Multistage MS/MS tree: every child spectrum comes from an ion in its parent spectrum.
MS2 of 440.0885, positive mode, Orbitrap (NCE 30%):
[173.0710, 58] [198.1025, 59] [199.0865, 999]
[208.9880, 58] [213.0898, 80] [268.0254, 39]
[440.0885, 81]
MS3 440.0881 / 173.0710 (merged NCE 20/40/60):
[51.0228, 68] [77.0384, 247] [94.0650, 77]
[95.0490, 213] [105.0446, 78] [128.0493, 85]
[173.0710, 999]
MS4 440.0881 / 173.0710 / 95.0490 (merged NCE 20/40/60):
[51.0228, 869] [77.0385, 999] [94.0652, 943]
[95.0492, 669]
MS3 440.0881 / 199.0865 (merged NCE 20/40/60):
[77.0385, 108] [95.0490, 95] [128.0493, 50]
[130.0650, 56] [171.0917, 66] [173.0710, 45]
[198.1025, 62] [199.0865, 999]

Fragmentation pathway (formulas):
C19H17F3N3O4S+, minus C9H8F3NO3S gives C10H9N2O+, minus C4H2N2 gives C6H7O+
C19H17F3N3O4S+, minus C7H6F3NO3S gives C12H11N2O+
By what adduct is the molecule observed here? [M+H]+
Identify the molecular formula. C19H16F3N3O4S
Structural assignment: O=c1ccc(-c2ccccc2)nn1CCNS(=O)(=O)c1ccc(OC(F)(F)F)cc1
